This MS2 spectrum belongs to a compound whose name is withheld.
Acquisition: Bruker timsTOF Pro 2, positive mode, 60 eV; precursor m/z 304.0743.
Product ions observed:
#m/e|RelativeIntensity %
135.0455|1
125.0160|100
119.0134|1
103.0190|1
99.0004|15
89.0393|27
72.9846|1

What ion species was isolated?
[M+H]+
Formula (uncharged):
C16H14ClNO3
Translate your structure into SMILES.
COC(=O)c1cccc(C(=O)NCc2ccccc2Cl)c1
